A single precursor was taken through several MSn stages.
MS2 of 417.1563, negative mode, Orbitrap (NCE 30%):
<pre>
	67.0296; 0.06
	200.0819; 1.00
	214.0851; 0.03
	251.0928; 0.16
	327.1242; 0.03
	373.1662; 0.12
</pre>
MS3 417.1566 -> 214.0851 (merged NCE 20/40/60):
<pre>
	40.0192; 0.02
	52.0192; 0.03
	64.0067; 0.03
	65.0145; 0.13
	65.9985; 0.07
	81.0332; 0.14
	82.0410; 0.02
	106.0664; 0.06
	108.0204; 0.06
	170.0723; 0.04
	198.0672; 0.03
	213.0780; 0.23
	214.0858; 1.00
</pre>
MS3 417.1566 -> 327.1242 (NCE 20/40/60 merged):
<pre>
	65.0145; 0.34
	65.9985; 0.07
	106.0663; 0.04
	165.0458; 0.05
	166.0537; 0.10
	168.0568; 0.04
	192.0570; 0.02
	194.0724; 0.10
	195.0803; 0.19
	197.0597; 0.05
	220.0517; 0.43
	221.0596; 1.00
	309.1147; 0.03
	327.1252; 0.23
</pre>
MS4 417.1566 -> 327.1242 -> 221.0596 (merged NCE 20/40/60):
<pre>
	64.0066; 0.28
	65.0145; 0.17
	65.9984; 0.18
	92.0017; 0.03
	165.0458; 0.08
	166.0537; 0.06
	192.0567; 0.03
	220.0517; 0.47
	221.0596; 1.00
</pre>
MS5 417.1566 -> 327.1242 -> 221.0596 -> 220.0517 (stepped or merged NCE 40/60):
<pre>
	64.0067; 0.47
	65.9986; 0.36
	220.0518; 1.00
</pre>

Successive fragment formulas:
C23H21N4O4- -(C12H11O3)-> C11H10N4O-
C23H21N4O4- -(C3H6O3)-> C20H15N4O- -(C7H8N)-> C13H7N3O- -(H)-> C13H6N3O-
adduct: [M-H]-
formula: C23H22N4O4
smiles: CCOc1ccccc1C1C=C(C(=O)O)Nc2c(C(=O)Nc3cccc(C)c3)cnn21
